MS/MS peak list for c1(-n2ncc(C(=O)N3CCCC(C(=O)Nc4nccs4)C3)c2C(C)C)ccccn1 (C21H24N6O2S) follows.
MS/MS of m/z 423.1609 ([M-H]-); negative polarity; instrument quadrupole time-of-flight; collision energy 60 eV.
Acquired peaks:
152.083: 100 C7H10N3O- / 365.174: 51 / 99.002: 35 C3H3N2S- / 186.104: 31 C11H12N3- / 93.046: 31 / 97.995: 21 C3H2N2S- / 210.071: 18 C9H12N3OS- / 255.126: 15 C14H15N4O- / 212.083: 13 C12H10N3O- / 92.051: 9 C6H6N- / 117.046: 8 C7H5N2- / 167.064: 3 C8H11N2S- / 98.061: 3 C5H8NO- / 150.067: 2 C7H8N3O- / 230.092: 2
